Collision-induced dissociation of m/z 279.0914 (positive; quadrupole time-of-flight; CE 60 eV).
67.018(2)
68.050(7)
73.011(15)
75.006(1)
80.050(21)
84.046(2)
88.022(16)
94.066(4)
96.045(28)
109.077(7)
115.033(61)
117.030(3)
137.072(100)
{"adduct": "[M+H]+", "formula": "C12H14N4O2S", "fragments": "137.072 C7H9N2O+; 115.033 C4H7N2S+; 109.077 C6H9N2+", "groups": "amide, thiazole, pyrimidine", "smiles": "Cc1csc(NC(=O)Cc2c(C)nc(C)[nH]c2=O)n1"}
